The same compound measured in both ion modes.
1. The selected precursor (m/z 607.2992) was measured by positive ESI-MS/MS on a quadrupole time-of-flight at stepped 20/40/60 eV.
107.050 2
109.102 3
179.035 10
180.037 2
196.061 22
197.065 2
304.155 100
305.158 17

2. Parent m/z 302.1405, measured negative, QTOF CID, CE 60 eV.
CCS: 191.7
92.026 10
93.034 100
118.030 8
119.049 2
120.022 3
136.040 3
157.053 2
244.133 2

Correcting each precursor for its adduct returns 303.1460 from 607.2992 as [2M+H]+, 303.1478 from 302.1405 as [M-H]-.
Question: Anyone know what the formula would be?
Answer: C17H21NO4
Question: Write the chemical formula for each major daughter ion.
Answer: from the [2M+H]+ precursor, 304.155 C17H22NO4+; 196.061 C9H10NO4+; 179.035 C9H7O4+
Question: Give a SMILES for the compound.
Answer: O=C(O)COc1ccc(C(=O)NC2CCC=CCCC2)cc1
Question: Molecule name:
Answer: 2-{4-[(cyclooct-4-en-1-yl)carbamoyl]phenoxy}acetic acid
